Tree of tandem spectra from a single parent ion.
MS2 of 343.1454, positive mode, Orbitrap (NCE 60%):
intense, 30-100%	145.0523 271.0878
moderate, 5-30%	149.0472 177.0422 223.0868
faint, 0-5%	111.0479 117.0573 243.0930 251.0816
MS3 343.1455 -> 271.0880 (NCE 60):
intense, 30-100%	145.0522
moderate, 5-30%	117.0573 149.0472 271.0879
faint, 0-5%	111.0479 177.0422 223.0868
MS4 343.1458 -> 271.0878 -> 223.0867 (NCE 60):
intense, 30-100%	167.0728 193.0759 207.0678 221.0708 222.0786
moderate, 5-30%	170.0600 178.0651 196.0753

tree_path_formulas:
C19H20FN2O3+ -(C4H8O)-> C15H12FN2O2+ -(CHFO)-> C14H11N2O+
{"adduct": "[M+H]+", "formula": "C19H19FN2O3", "smiles": "CC(C)(O)COc1ccc2c(Oc3ccc(N)cc3F)ccnc2c1"}
